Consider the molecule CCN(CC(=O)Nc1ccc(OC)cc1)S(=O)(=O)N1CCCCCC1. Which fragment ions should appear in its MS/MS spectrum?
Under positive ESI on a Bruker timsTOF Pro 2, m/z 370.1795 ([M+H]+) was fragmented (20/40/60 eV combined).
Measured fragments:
93.9961|41;
95.0495|57;
98.0969|120;
100.1125|410;
122.0275|108;
122.0605|693;
134.0604|56;
150.0551|31;
162.0584|183;
207.1132|140;
219.1165|384;
221.1139|31;
237.1269|47;
271.0751|999;
273.0727|74;
370.1803|231
CCS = 186.3
